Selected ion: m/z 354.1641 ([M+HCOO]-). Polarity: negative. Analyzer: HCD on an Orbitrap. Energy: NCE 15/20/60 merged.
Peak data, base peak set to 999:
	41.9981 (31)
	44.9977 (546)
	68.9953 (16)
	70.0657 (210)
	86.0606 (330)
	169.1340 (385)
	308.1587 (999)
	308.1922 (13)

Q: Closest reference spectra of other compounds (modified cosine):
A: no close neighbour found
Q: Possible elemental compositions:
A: C13H22F3N3O2 (-1.7 ppm), C16H21F2N3O (+2.0 ppm), C14H26F2NO2P (-3.3 ppm), C10H23N5O6 (+3.4 ppm); 8 CHNOPSFCl formulas within 5 ppm
Q: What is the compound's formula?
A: C13H22F3N3O2
Q: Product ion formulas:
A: 308.1587 C13H21F3N3O2-; 169.1340 C9H17N2O-; 86.0606 C4H8NO-; 70.0657 C4H8N-; 41.9981 CNO-
Q: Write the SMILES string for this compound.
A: CC(C)C(=O)N1CCCN(C(=O)NC(C)C(F)(F)F)CC1
